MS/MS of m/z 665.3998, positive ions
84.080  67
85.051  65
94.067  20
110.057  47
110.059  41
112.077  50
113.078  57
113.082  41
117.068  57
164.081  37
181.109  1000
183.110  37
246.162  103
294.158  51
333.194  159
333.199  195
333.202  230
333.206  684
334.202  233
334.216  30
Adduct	[2M+H]+
Formula	C16H24N6O2
Precursor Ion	C32H49N12O4+
Smiles	OC1(Cn2ccnn2)CCN(Cc2noc(C3CCCCC3)n2)C1
Instrument	Bruker timsTOF Pro 2
Collision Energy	20/40/60 eV combined
